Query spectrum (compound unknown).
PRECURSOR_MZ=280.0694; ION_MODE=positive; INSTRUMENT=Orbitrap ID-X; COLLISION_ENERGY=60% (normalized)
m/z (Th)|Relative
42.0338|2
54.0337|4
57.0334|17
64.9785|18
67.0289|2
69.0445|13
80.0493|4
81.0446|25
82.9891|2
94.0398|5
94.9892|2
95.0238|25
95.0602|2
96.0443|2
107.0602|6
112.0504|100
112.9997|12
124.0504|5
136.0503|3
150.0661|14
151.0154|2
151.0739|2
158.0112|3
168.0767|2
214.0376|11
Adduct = [M+H]+
Neutral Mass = 279.0620
Precursor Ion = C8H15N3O6P+
Fragments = 112.0504 C4H6N3O+; 95.0238 C4H3N2O+; 81.0446 C4H5N2+
Formula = C8H14N3O6P
Rdbe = 4
Class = Pyrimidines and pyrimidine derivatives
Groups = alcohol, aniline nitrogen, pyrimidine
Smiles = c1cc(N)nc(=O)n1CC(CO)OCP(=O)(O)O
Name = Cidofovir
